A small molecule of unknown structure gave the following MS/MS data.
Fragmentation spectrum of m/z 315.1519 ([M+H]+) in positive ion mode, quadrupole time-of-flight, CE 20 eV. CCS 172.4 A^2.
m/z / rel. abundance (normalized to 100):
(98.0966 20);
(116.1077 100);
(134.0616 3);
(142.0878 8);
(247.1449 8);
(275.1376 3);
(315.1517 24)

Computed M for [M+H]+: 315.1519 - 1.0073 = 314.1446
39 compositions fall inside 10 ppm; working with C15H20F2N2O3 (+1.4 ppm; RDBE 6).
Proposed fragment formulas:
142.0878 C7H12NO2+, loss of C8H9F2NO
116.1077 C6H14NO+, loss of C9H7F2NO2
98.0966 C6H12N+, loss of C9H9F2NO3
Substructure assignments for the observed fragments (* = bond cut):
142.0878 *C(=O)N1CC(C)OC(C)C1
116.1077 *N1CC(C)OC(C)C1
Identified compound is N-{[3-(difluoromethoxy)phenyl]methyl}-2,6-dimethylmorpholine-4-carboxamide; C15H20F2N2O3; CC1CN(C(=O)NCc2cccc(OC(F)F)c2)CC(C)O1
Because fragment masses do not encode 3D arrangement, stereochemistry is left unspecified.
